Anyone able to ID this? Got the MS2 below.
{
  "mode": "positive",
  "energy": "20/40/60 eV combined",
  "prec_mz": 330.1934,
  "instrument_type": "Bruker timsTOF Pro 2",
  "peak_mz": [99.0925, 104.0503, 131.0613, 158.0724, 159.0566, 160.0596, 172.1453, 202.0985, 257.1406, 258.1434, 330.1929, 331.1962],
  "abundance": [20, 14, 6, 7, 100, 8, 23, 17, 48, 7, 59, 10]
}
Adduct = [M+H]+
Formula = C17H23N5O2
Smiles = CCNC(=O)CN1CCN(C(=O)c2n[nH]c3ccc(C)cc23)CC1
